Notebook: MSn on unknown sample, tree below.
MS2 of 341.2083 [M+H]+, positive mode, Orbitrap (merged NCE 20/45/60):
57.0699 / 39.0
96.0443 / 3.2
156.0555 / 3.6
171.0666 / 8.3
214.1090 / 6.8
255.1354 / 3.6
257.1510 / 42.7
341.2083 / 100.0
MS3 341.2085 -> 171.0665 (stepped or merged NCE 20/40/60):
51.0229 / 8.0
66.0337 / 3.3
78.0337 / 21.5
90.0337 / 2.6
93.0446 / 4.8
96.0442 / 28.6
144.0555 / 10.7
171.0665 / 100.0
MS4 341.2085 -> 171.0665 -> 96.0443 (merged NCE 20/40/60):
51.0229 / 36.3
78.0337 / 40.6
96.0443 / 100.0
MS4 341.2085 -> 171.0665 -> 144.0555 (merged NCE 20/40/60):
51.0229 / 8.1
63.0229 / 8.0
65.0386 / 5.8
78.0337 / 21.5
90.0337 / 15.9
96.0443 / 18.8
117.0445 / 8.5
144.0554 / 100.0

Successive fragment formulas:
C18H25N6O+ -(C9H18N2O)-> C9H7N4+ -(CHN)-> C8H6N3+
1. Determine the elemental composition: C18H24N6O
2. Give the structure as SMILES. CC(C)(C)C(=O)N1CCN(c2ccc(Nc3ccccn3)nn2)CC1
